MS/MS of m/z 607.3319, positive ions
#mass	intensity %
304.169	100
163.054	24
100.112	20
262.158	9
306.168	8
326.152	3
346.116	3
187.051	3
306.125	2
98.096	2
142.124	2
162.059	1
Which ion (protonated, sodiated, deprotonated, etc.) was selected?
[2M+H]+
Monoisotopic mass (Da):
303.1617
Neutral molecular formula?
C13H25N3O3S
Fragment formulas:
262.158 C11H24N3O2S+, 100.112 C6H14N+
SMILES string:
C1CCN(S(=O)(=O)N2CCCC(C)C2)CCN1C(C)=O
Instrument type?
Bruker timsTOF Pro 2
CE:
stepped 20/40/60 eV
Collision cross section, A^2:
241.4
